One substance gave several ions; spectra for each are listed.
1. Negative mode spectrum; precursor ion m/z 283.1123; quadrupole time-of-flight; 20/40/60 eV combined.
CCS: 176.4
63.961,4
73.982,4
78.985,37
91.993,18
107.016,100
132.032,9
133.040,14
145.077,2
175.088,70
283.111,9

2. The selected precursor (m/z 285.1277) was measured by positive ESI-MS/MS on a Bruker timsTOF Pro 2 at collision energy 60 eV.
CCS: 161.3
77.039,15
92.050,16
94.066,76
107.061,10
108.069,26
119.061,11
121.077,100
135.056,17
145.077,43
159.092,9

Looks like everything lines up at 284.1196 from 283.1123 as [M-H]-, 284.1204 from 285.1277 as [M+H]+ neutral.
- Formula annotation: C13H20N2O3S
- MS2 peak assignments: from the [M+H]+ precursor, 145.077 C9H9N2+, 135.056 C7H7N2O+, 121.077 C7H9N2+, 108.069 C6H8N2+, 94.066 C6H8N+
- Any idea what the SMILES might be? CCCNc1ccccc1NC(=O)C(C)S(C)(=O)=O
